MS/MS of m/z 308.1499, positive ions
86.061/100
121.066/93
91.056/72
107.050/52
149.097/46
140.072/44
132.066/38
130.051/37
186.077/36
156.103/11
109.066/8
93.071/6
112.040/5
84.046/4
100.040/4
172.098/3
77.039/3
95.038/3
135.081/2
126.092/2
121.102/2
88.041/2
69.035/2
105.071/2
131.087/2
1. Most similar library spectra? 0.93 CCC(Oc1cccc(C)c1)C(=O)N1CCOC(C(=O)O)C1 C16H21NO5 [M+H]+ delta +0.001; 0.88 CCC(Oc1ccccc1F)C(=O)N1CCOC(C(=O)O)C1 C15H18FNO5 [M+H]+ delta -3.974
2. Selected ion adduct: [M+H]+
3. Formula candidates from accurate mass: C13H22FNO6 (-1.6 ppm), C12H17F4N5 (+2.0 ppm), C16H21NO5 (+2.1 ppm), C14H23F2NO2S (+2.8 ppm), C14H26FNOS2 (-4.4 ppm); 23 CHNOPSFCl formulas within 10 ppm
4. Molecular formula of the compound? C16H21NO5
5. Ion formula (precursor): C16H22NO5+
6. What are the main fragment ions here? 149.097 C10H13O+, 121.066 C8H9O+, 107.050 C7H7O+, 91.056 C7H7+, 86.061 C4H8NO+
7. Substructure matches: carboxylic acid, amide, benzene ring, morpholine
8. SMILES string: CCC(Oc1ccccc1C)C(=O)N1CCOC(C(=O)O)C1
9. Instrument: Bruker timsTOF Pro 2
10. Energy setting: 40 eV
11. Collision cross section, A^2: 169.3
